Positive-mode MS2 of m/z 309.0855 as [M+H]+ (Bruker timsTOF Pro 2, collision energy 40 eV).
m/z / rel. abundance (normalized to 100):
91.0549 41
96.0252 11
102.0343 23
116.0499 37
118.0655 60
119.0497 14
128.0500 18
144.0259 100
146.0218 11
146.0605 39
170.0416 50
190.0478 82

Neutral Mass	308.0773
Fragments	190.0478 C8H7F3NO+, 144.0259 C6H4F2NO+, 118.0655 C8H8N+
Formula	C15H11F3N2O2
Rdbe	10
Smiles	N#Cc1cccc(OCCn2cccc(C(F)(F)F)c2=O)c1
